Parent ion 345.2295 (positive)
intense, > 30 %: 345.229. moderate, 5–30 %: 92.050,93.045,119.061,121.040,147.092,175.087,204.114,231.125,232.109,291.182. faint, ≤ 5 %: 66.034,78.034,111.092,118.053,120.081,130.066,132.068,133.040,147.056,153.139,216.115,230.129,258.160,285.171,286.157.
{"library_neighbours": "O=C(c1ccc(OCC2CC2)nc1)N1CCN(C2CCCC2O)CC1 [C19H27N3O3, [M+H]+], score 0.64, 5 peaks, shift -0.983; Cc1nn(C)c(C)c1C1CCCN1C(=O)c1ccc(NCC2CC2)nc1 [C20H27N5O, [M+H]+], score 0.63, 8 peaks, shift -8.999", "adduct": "[M+H]+", "formula": "C19H28N4O2", "fragments": "291.182 C15H23N4O2+, 232.109 C12H14N3O2+, 204.114 C11H14N3O+, 175.087 C10H11N2O+, 147.092 C9H11N2+, 121.040 C6H5N2O+, 119.061 C7H7N2+, 93.045 C5H5N2+", "smiles": "CC(C)NC(=O)C1CCCN(C(=O)c2ccnc(NC3CCC3)c2)C1", "instrument": "Bruker timsTOF Pro 2", "collision_energy": "stepped 20/40/60 eV", "ccs": "190.6"}
